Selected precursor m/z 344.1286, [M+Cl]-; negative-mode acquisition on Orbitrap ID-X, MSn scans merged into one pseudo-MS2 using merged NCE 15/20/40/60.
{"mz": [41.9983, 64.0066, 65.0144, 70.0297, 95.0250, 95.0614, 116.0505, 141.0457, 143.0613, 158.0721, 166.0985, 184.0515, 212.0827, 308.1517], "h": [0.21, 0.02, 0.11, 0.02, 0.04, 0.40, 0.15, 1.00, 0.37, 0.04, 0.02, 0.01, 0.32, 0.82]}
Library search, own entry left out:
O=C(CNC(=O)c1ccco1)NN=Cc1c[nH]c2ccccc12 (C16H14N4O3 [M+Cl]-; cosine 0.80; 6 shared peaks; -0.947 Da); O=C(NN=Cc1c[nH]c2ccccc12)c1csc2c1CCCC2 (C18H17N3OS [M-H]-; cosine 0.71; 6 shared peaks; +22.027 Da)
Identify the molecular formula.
C17H19N5O
Notable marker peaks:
41.9983 = cyanate
From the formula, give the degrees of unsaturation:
11
Putative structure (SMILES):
C(Cn1nc(C)cc1C)C(=O)NN=Cc1c[nH]c2ccccc12
